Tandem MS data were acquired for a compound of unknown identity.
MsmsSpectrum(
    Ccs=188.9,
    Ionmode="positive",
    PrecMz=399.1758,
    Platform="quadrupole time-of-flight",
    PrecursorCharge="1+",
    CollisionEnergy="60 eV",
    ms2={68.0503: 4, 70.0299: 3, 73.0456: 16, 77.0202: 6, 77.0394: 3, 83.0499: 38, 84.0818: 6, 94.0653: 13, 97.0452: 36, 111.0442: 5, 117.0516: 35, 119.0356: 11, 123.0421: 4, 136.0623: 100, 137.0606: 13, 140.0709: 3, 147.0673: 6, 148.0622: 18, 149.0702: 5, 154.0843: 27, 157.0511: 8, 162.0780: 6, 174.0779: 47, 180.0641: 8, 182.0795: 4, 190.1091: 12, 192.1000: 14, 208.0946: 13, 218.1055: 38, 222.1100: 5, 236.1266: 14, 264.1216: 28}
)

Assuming [M+H]+, subtracting the adduct gives 399.1758 - 1.0073 = 398.1685 Da for the neutral.
114 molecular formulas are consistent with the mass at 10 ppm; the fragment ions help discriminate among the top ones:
C19H25ClF2N4O +0.1 ppm, 100%
C18H25F2N4O2P +0.5 ppm, 100%
C17H21F3N6O2 +1.8 ppm, 100%
C15H26F3N4O3P -2.4 ppm, 97%
C16H26ClF3N4O2 -2.8 ppm, 96%
Coverage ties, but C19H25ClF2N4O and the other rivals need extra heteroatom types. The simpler C17H21F3N6O2 is right (+1.8 ppm; RDBE 9).
Major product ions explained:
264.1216 C12H17F3NO2+, loss of C5H5N5
192.1000 C9H13F3N+, loss of C8H9N5O2
174.0779 C8H8N5+, loss of C9H14F3NO2
154.0843 C6H11F3N+, loss of C11H11N5O2
148.0622 C6H6N5+, loss of C11H16F3NO2
136.0623 C5H6N5+, loss of C12H16F3NO2; protonated adenine
97.0452 C6H6F+, loss of C11H16F2N6O2
83.0499 C5H7O+, loss of C12H15F3N6O
73.0456 C4H6F+, loss of C13H16F2N6O2
Formula C17H21F3N6O2 - structure CC1(CC(F)(F)F)CN(C(=O)C2CCC(Cn3cnc4c(N)ncnc43)O2)C1.
